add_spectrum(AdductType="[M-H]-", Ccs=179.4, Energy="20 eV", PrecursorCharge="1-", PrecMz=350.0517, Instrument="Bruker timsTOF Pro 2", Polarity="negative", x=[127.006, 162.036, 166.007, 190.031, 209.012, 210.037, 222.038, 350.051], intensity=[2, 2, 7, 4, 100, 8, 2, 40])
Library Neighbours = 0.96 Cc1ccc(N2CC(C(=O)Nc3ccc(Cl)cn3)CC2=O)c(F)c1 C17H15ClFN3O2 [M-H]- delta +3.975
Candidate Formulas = C17H10FN5OS (-0.1 ppm), C16H12ClF2N3O2 (+1.0 ppm), C8H16ClF2N5O4S (+2.9 ppm); 113 CHNOPSFCl formulas within 10 ppm
Formula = C16H12ClF2N3O2
Rdbe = 11
Smiles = O=C(Nc1ccc(Cl)cn1)C1CC(=O)N(c2ccc(F)cc2F)C1
